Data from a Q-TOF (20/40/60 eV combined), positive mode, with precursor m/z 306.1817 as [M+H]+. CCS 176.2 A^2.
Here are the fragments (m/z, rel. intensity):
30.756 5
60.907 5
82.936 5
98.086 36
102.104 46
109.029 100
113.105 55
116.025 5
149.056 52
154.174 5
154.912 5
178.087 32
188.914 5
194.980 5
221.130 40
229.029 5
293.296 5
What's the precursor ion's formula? C16H24N3O3+. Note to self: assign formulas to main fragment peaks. 221.130 C12H17N2O2+, 178.087 C10H12NO2+, 109.029 C6H5O2+, 98.086 C5H10N2+. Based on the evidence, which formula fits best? C16H23N3O3. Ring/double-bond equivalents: 7. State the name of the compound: N-cyclopropyl-2-[4-(2-methylfuran-3-carbonyl)piperazin-1-yl]propanamide. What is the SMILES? Cc1occc1C(=O)N1CCN(C(C)C(=O)NC2CC2)CC1.
